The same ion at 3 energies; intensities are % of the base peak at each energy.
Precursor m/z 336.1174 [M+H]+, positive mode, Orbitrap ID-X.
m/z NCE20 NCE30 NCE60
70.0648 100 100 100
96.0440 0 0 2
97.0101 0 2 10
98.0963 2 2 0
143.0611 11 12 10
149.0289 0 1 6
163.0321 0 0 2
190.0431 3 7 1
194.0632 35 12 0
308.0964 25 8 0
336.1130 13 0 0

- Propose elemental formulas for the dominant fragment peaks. 194.0632 C10H12NOS+, 143.0611 C6H8FN2O+, 97.0101 C5H5S+, 70.0648 C4H8N+
- Provide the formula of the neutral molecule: C16H18FN3O2S
- Putative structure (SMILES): CCc1ncnc(OC2CCN(C(=O)Cc3ccsc3)C2)c1F
